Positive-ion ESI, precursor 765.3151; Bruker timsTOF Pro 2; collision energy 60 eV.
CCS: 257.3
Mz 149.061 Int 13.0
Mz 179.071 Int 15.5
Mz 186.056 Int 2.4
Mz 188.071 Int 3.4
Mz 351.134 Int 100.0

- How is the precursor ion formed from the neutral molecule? [2M+H]+
- Neutral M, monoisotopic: 382.1529
- Based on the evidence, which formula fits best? C21H22N2O5
- Title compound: methyl 2-methoxy-5-({[3-(2-oxopyrrolidin-1-yl)phenyl]formamido}methyl)benzoate
- What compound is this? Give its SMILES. COC(=O)c1cc(CNC(=O)c2cccc(N3CCCC3=O)c2)ccc1OC
